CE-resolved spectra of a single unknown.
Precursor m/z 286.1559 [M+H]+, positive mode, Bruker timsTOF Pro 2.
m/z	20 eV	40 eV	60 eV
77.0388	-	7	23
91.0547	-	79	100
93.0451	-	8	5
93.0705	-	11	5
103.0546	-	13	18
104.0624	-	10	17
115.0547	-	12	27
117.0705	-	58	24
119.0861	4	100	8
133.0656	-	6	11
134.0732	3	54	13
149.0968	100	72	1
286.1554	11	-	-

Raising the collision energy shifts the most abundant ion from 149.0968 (C10H13O+) to 91.0547 (C7H7+).
{"formula": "C16H19N3O2", "smiles": "COc1ccc(C)cc1CCNC(=O)c1cnc(C)cn1"}
